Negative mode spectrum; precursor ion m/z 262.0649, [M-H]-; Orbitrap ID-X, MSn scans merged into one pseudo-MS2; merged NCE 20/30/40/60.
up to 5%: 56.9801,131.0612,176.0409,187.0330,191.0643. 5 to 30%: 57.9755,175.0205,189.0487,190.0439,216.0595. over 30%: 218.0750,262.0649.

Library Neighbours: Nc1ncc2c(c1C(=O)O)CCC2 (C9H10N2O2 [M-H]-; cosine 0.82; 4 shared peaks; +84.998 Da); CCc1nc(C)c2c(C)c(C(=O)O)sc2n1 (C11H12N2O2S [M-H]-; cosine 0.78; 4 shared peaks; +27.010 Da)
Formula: C12H13N3O2S
Neutral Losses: CO2 (carbon dioxide) to 218.0750; CH2O2 (formic acid (or H2O + CO)) to 216.0595
Smiles: O=C(O)CNc1ncnc2sc3c(c12)CCCC3
